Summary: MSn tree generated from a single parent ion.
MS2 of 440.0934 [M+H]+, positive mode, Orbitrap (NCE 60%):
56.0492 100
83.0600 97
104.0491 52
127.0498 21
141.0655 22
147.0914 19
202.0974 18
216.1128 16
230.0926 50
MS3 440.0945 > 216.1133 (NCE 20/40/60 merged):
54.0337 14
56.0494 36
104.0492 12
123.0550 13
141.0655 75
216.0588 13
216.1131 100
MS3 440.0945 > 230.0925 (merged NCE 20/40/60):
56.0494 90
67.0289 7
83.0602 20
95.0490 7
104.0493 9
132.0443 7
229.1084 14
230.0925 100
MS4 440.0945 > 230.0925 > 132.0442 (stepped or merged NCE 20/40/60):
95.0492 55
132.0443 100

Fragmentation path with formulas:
C21H19ClN5O2S+ -(C9H5ClN2OS)-> C12H14N3O+
Predicted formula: C21H18ClN5O2S
SMILES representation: n1(C)c(C)c(N=C2SCC(=O)N2N=Cc2ccccc2Cl)c(=O)n1-c1ccccc1
